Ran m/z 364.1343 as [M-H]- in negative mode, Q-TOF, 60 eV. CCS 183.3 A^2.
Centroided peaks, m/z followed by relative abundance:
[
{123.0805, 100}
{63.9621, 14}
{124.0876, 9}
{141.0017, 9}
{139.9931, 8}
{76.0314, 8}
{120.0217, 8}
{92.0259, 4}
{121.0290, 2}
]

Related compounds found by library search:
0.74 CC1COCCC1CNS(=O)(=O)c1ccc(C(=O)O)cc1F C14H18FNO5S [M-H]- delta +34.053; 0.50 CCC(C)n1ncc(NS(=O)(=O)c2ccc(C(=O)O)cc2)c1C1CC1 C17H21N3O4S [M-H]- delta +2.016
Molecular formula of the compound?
C17H23N3O4S
Assign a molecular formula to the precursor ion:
C17H22N3O4S-
Q: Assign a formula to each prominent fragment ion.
141.0017 C6H5O2S-, 76.0314 C6H4-, 63.9621 O2S-
Identify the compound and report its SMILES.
CC(C)Cn1ncc(NS(=O)(=O)c2cccc(C(=O)O)c2)c1C(C)C
